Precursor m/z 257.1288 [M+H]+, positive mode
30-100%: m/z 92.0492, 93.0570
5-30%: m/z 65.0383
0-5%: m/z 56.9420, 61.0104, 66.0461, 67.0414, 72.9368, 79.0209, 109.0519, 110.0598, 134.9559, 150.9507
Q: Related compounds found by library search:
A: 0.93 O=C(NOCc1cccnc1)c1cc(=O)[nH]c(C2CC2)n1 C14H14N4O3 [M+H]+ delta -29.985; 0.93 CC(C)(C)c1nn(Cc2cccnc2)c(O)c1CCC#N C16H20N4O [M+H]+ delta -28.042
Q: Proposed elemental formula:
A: C15H16N2O2
Q: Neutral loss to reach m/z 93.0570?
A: C9H10NO2
Q: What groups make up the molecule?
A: amide, benzene ring, pyridine
Q: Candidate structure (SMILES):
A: c1cncc(COc2cccc(NC(=O)CC)c2)c1
Q: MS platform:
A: Orbitrap ID-X
Q: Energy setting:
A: NCE 60
